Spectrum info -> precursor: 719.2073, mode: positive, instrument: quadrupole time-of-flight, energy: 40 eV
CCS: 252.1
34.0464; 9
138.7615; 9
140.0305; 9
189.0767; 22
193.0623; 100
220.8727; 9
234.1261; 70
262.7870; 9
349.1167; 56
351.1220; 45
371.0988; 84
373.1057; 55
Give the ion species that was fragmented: [2M+Na]+
What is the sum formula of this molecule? C16H20N4OS2
Key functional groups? urea, thioether, benzene ring
Name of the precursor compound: 3-[(2-methylthiolan-2-yl)methyl]-1-[(5-phenyl-1,3,4-thiadiazol-2-yl)methyl]urea
In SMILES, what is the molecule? CC1(CNC(=O)NCc2nnc(-c3ccccc3)s2)CCCS1
